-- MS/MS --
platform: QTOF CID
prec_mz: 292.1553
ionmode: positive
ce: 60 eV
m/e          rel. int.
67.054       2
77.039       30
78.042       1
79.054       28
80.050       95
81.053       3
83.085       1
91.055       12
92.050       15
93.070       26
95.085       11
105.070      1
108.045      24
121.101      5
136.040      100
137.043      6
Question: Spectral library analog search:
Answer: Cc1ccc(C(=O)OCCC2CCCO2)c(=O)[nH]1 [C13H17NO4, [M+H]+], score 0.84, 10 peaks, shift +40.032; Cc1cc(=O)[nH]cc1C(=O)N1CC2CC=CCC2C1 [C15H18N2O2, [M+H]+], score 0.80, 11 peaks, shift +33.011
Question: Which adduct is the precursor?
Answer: [M+H]+
Question: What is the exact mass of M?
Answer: 291.1471
Question: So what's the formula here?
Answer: C16H21NO4
Question: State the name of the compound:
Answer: 4-(3-cyclohexylpropanamido)-2-hydroxybenzoic acid
Question: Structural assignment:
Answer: O=C(CCC1CCCCC1)Nc1ccc(C(=O)O)c(O)c1
